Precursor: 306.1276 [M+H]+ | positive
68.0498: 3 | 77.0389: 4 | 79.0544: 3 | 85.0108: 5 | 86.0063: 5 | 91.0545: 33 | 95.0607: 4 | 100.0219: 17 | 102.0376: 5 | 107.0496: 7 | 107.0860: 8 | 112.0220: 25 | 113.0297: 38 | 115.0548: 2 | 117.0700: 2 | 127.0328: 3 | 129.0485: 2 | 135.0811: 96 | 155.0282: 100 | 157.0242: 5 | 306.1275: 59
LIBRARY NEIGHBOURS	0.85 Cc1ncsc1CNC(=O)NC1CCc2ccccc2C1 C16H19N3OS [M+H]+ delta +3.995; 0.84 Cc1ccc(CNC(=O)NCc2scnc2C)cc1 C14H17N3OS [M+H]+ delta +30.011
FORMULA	C15H19N3O2S
FRAGMENTS	155.0282 C6H7N2OS+; 135.0811 C9H11O+; 113.0297 C5H7NS+; 112.0220 C5H6NS+; 91.0545 C7H7+
RDBE	8
SMILES	CCOc1ccccc1CNC(=O)NCc1scnc1C
INSTRUMENT	Bruker timsTOF Pro 2
COLLISION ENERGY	stepped 20/40/60 eV
CCS	174.0
